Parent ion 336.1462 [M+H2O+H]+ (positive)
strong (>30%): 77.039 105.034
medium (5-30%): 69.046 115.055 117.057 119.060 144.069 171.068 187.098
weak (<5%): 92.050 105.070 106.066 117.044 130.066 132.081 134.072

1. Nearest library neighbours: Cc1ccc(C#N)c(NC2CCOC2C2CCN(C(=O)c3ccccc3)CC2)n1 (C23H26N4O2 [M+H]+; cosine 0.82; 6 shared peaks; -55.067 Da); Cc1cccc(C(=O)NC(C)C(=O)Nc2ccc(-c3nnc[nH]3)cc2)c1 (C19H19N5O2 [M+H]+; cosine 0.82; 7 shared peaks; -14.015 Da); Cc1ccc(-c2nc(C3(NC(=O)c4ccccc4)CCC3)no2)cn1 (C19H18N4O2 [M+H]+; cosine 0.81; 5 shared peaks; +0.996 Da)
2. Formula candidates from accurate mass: C18H15N5O (+2.2 ppm), C7H18ClF2N9O (-2.3 ppm), C11H24FNO6S (-7.8 ppm), C10H22ClF2N5S (+9.8 ppm); 41 CHNOPSFCl formulas within 10 ppm
3. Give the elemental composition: C18H15N5O
4. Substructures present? amide; benzene ring; pyrimidine
5. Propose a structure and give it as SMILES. CC(NC(=O)c1ccccc1)c1nc2c3ccccc3ncn2n1
6. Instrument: Bruker timsTOF Pro 2
7. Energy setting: 60 eV
8. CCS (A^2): 181.8
